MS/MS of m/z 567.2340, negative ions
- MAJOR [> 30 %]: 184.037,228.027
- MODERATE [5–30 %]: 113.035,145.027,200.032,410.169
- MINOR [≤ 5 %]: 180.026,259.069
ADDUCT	[M-H]-
NEUTRAL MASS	568.2410
FORMULA	C29H31F3N6O3
FRAGMENTS	410.169 C20H23F3N3O3-; 184.037 C9H5F3N-; 180.026 C9H4F2NO-; 113.035 C4H5N2O2-
RDBE	16
CLASS	Benzene and substituted derivatives / Benzoic acids and derivatives
SMILES	O=C(NCC(=O)N1CCC(NC2CCC(O)(c3ccc(-c4ncccn4)cn3)CC2)C1)c1cccc(C(F)(F)F)c1
INSTRUMENT	Orbitrap ID-X
COLLISION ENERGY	NCE 20/45/60 merged
